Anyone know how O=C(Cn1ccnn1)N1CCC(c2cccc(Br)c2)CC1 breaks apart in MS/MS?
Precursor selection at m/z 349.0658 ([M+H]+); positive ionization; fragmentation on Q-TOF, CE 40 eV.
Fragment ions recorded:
[70.0658] 15
[84.0820] 28
[115.0552] 2
[116.0627] 15
[129.0703] 13
[130.0779] 31
[154.0781] 3
[168.9659] 15
[180.9659] 10
[208.9970] 4
[238.0234] 89
[252.0389] 100
[280.0343] 9
[349.0670] 3
CCS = 183.6
